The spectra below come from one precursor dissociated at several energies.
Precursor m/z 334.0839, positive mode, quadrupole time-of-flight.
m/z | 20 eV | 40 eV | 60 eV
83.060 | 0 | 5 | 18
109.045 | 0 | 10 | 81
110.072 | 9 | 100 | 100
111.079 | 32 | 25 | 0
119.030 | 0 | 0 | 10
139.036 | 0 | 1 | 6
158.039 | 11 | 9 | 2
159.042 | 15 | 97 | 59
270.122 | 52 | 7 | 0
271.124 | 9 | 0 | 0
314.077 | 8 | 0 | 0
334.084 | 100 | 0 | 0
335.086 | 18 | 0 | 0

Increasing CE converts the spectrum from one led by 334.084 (C13H15F3N3O2S+) to one led by 110.072 (C5H8N3+).
{"adduct": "[M+H]+", "formula": "C13H14F3N3O2S", "smiles": "Cc1cc(NS(=O)(=O)Cc2ccccc2C(F)(F)F)n(C)n1"}
